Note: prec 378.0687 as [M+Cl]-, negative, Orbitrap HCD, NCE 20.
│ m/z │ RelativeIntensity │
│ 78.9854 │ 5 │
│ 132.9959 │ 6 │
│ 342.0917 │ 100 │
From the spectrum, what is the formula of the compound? C17H17N3O3S
Can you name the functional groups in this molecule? amide, sulfone, benzene ring, imidazole
Translate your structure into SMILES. CS(=O)(=O)CCC(=O)Nc1ccc(-n2cnc3ccccc32)cc1
